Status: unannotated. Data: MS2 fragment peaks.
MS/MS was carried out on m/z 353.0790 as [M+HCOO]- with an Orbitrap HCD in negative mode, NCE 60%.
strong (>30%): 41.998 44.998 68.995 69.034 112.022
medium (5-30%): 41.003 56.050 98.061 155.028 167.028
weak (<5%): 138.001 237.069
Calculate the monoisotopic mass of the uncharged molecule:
308.0806
Formula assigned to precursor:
C13H16F3N2O4S-
Annotate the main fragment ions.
112.022 C5H6NS-; 98.061 C5H8NO-; 69.034 C4H5O-; 68.995 CF3-; 41.998 CNO-
Fragment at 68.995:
CF3-
Fragment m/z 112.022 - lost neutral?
C8H10F3NO4
Which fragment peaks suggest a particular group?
41.998 = cyanate
Which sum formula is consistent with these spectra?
C12H15F3N2O2S
How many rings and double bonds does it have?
5
Substructure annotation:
alcohol; urea; piperidine; thiophene; trifluoromethyl
Molecular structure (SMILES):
Cc1cscc1NC(=O)N1CCC(O)(C(F)(F)F)CC1
